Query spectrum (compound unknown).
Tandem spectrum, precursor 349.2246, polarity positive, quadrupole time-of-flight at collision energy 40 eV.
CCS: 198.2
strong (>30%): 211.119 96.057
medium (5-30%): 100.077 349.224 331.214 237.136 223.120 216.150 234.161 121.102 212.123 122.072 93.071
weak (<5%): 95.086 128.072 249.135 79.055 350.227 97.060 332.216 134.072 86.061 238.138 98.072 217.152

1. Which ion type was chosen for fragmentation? [M+H]+
2. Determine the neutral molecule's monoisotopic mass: 348.2161
3. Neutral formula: C18H28N4O3
4. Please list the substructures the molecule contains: amide; morpholine; pyrazole
5. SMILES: O=C(CCC1CCCCC1)Nc1ccn(CC(=O)N2CCOCC2)n1
